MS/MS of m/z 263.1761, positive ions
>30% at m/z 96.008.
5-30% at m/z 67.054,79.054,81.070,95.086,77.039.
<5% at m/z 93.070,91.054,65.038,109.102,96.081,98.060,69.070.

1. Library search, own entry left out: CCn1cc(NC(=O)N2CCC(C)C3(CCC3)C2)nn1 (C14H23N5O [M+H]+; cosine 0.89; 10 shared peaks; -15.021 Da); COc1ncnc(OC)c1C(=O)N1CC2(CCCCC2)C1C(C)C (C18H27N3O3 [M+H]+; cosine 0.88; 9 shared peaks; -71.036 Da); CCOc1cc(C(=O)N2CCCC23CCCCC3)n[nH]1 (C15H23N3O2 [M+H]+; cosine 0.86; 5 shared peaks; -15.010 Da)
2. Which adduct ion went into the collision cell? [M+H]+
3. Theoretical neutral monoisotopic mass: 262.1681
4. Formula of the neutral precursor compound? C15H22N2O2
5. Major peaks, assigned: 96.008 C4H2NO2+; 79.054 C6H7+; 67.054 C5H7+
6. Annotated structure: O=C(c1ccon1)N1CCCC2(CCCCCC2)C1
7. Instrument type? Bruker timsTOF Pro 2
8. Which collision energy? 60 eV
9. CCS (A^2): 159.2
